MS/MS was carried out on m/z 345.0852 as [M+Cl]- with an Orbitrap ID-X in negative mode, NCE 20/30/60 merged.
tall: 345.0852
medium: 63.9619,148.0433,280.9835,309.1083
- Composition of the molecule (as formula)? C12H20F2N2O3S
- Molecular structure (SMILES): O=C(NC1CCC(F)(F)CC1)N1CCCS(=O)(=O)CC1
